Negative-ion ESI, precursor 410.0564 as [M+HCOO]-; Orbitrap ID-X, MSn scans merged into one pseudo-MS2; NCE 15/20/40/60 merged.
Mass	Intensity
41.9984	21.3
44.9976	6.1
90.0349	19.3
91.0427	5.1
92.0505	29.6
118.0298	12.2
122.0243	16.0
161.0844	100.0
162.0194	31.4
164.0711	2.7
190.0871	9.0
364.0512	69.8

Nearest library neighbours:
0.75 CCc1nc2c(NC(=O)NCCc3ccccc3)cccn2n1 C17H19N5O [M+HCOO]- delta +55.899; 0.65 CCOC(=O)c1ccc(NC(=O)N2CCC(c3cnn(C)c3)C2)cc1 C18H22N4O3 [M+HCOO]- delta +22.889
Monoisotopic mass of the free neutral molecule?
365.0585
What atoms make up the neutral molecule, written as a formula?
C18H17Cl2NO3
Which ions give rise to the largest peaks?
364.0512 C18H16Cl2NO3-; 162.0194 C8H4NO3-; 161.0844 C10H11NO-
Inferred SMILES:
CC(C)C(=O)Nc1cccc(C(=O)OCc2ccc(Cl)c(Cl)c2)c1
